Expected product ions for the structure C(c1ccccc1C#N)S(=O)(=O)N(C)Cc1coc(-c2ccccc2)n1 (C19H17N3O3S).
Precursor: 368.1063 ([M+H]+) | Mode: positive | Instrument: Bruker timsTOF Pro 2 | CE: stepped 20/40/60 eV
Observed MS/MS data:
368.1068	15 "C19H18N3O3S+"
158.0605	69 "C10H8NO+"
130.0654	24 "C9H8N+"
116.0497	24 "C8H6N+"
103.0545	100
89.0388	6 "C7H5+"
77.0388	7 "C6H5+"
